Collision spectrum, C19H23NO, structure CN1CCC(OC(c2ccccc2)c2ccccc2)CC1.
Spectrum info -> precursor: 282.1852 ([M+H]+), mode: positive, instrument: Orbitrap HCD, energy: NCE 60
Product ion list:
strong (>30%): 116.1069 [C6H14NO+] 152.0620 165.0699 [C13H9+] 167.0855 [C13H11+]
medium (5-30%): 44.0495 [C2H6N+] 114.0914 [C6H12NO+] 166.0778 [C13H10+]
weak (<5%): 169.0649 [C12H9O+]
